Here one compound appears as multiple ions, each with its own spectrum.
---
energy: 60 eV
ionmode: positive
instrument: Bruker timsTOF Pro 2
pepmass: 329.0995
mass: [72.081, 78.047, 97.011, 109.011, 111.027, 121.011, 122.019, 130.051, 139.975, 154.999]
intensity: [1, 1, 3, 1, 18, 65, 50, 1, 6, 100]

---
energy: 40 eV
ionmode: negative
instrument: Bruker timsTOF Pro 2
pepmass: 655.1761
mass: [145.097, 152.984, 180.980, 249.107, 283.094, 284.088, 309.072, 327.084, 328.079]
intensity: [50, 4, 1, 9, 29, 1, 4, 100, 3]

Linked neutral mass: 328.0922 from 329.0995 as [M+H]+; 328.0917 from 655.1761 as [2M-H]-
FORMULA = C14H20N2O3S2
FRAGMENTS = from the [2M-H]- precursor, 327.084 C14H19N2O3S2-, 249.107 C13H17N2OS-, 152.984 C7H5S2-, 145.097 C6H13N2O2-
SMILES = C(C(=O)O)N(CCN(C)C)C(=O)C1SCCc2sccc21
